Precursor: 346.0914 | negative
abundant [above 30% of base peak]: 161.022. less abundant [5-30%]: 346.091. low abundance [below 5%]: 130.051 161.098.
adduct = [M-H]-
candidate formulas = C12H26ClNO4S2 (-1.4 ppm), C15H16F3NO5 (+1.8 ppm), C15H17ClF3N3O (-7.3 ppm), C11H12F3N7O3 (+9.5 ppm); 84 CHNOPSFCl formulas within 10 ppm
formula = C15H16F3NO5
fragments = 161.022 C7H4F3O-
smiles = CC(Oc1ccccc1C(F)(F)F)C(=O)N1CCOC(C(=O)O)C1
instrument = Bruker timsTOF Pro 2
collision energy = stepped 20/40/60 eV
ccs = 172.5
